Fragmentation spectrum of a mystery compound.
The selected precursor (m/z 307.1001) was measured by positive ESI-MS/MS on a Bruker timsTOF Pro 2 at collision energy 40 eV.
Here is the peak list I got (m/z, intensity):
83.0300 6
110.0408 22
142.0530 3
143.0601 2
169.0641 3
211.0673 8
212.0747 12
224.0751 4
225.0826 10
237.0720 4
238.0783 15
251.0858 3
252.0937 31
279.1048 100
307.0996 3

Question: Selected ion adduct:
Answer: [M+H]+
Question: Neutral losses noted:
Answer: CO (carbon monoxide) to 279.1048
Question: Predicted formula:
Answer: C17H11FN4O
Question: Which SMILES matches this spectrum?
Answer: Fc1ccc2nc(-c3ccc(Oc4cnccn4)cc3)[nH]c2c1
